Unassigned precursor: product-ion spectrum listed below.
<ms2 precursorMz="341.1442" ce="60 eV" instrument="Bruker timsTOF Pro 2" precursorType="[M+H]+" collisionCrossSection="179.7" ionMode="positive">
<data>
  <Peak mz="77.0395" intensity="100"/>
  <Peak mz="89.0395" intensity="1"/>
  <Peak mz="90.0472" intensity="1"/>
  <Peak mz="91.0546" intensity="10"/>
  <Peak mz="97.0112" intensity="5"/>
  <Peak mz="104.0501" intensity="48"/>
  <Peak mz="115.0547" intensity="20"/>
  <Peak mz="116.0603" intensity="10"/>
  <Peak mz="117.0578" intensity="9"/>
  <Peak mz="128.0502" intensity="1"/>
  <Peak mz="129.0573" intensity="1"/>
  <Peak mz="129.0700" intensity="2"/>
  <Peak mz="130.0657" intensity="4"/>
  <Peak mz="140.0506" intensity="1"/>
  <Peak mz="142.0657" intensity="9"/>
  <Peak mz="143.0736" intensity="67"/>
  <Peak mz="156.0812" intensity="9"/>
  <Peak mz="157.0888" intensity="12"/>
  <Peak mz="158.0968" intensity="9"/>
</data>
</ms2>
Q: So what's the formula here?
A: C18H20N4OS
Q: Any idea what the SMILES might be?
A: CC(C)(NC(=O)CCc1cccs1)c1cn(-c2ccccc2)nn1
Q: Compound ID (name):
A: N-[2-(1-phenyl-1H-1,2,3-triazol-4-yl)propan-2-yl]-3-(thiophen-2-yl)propanamide
